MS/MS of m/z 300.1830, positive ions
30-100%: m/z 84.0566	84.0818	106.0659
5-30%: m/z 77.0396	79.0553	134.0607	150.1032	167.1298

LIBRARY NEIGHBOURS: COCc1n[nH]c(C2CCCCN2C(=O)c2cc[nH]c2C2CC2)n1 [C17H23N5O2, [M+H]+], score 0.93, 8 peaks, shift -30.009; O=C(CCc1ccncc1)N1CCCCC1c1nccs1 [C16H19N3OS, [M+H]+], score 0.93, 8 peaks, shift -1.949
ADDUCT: [M+H]+
FORMULA: C16H21N5O
DIAGNOSTIC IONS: 84.0818 = tetrahydropyridinium (piperidine type)
RDBE: 9
SMILES: Cc1nc(C2CCCCN2C(=O)c2cc[nH]c2C2CC2)n[nH]1
NAME: 1-(2-cyclopropyl-1H-pyrrole-3-carbonyl)-2-(5-methyl-1H-1,2,4-triazol-3-yl)piperidine
INSTRUMENT: Bruker timsTOF Pro 2
COLLISION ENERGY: 40 eV
CCS: 169.2
